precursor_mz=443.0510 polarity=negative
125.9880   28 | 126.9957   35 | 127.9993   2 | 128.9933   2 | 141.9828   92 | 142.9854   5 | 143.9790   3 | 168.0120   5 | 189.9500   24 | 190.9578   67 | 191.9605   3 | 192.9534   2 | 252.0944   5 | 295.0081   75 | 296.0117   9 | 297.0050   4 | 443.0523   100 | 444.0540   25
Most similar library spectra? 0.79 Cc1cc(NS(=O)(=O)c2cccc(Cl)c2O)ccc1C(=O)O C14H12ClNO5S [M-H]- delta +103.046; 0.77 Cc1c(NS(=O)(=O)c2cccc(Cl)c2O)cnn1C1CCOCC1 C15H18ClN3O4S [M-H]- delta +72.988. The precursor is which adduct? [M-H]-. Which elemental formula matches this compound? C18H21ClN2O5S2. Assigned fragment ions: 190.9578 C6H4ClO3S-; 168.0120 C7H6NO2S-; 126.9957 C6H4ClO-. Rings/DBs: 9. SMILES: Cc1ccc(S(=O)(=O)N2CCCCC2)cc1NS(=O)(=O)c1cccc(Cl)c1O. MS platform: Bruker timsTOF Pro 2. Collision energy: 40 eV. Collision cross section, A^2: 191.4.
